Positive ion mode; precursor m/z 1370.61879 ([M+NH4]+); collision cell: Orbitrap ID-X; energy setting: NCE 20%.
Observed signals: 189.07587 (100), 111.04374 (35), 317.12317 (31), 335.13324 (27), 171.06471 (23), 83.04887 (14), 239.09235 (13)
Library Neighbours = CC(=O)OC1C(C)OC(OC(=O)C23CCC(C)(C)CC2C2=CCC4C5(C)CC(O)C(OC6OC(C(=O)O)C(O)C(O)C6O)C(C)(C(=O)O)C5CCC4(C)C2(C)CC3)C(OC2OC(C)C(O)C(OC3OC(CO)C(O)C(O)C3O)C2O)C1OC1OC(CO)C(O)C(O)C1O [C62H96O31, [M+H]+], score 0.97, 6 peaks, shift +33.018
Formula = C62H96O32
Class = Lipids and lipid-like molecules > Prenol lipids > Terpene glycosides
Smiles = CC(=O)OC1C(C)OC(OC(=O)C23CCC4(C)C(=CCC5C6(C)CC(O)C(OC7OC(C(=O)O)C(O)C(O)C7O)C(C)(C(=O)O)C6CCC54C)C2CC(C)(C)CC3O)C(OC2OC(C)C(O)C(OC3OC(CO)C(O)C(O)C3O)C2O)C1OC1OC(CO)C(O)C(O)C1O
